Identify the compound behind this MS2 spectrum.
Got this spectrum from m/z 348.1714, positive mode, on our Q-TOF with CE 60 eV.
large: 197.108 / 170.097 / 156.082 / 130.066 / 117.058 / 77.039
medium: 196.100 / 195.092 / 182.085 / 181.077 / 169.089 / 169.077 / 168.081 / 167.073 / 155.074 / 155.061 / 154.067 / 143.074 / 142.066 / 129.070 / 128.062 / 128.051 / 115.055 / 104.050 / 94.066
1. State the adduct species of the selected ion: [M+H]+
2. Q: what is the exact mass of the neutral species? 347.1634
3. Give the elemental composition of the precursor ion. C21H22N3O2+
4. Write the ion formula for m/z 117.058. C8H7N+
5. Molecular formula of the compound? C21H21N3O2
6. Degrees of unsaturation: 13
7. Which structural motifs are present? amide, benzene ring, pyrazole
8. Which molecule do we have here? N-methyl-2-({1-phenyl-1H,4H,5H,6H-cyclopenta[c]pyrazol-3-yl}methoxy)benzamide
9. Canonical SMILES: CNC(=O)c1ccccc1OCc1nn(-c2ccccc2)c2c1CCC2
